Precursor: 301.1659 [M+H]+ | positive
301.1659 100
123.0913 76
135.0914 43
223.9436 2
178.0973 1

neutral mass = 300.1586
formula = C16H20N4O2
smiles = C1Cc2nn(C)c(CNC(=O)c3noc4c3CCCC4)c2C1
instrument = Orbitrap ID-X
collision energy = 20% (normalized)
